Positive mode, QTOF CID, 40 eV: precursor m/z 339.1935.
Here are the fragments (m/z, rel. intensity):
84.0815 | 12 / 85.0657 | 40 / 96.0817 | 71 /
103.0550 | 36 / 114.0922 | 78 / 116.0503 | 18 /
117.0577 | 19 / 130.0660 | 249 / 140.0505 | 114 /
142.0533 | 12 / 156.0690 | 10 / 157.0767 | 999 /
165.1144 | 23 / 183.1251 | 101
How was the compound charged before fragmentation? [M+H]+. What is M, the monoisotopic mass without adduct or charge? 338.1855. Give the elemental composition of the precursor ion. C18H23N6O+. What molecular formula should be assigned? C18H22N6O. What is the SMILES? OC1(Cn2ccnn2)CCCN(Cc2c[nH]nc2-c2ccccc2)C1.
